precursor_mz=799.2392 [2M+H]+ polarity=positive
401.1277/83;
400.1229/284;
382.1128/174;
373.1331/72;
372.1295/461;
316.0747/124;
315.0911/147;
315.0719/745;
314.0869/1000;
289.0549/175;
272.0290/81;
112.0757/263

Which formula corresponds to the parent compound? C19H18FN5O2S
Top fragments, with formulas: 314.0869 C15H13FN5S+, 272.0290 C13H7FN3OS+, 112.0757 C6H10NO+
Inferred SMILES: CC1(C)C(=O)NCCN1C(=O)c1nc(-c2cccs2)n(-c2ccc(F)cc2)n1
Which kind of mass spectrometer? Bruker timsTOF Pro 2
Collision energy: 60 eV
Collision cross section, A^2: 279.4
